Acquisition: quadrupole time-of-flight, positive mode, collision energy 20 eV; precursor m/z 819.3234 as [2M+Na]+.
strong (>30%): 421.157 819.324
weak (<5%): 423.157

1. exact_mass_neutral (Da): 398.1664
2. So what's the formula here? C22H26N2O3S
